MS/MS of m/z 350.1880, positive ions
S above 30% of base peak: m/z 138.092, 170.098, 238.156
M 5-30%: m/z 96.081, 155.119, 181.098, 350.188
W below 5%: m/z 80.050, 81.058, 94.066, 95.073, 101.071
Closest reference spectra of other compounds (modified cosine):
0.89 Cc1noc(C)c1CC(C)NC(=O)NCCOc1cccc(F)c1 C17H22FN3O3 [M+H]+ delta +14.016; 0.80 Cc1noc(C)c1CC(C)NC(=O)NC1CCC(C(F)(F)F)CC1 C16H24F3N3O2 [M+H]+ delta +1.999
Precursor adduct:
[M+H]+
Neutral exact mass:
349.1802
Formula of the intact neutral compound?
C18H24FN3O3
Annotate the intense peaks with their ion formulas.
170.098 C9H13FNO+; 155.119 C8H15N2O+; 96.081 C6H10N+
What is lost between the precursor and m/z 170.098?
C9H12N2O2
Notes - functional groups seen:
urea, benzene ring, aryl fluoride
Top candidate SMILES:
C(c1c(C)noc1C)C(C)NC(=O)NCC(C)Oc1ccccc1F
Instrument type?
Bruker timsTOF Pro 2
Collision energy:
stepped 20/40/60 eV
Collision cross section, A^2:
178.4
